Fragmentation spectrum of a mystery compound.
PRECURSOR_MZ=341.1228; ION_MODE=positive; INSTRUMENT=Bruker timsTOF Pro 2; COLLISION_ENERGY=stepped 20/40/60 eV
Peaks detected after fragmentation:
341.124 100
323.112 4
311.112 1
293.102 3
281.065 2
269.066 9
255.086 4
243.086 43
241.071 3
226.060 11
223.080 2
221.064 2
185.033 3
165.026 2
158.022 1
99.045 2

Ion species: [M+H]+. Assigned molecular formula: C15H15F3N4O2. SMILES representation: Cc1nc(-c2cc(NC(=O)C3CCOC3)cc(C(F)(F)F)c2)n[nH]1.
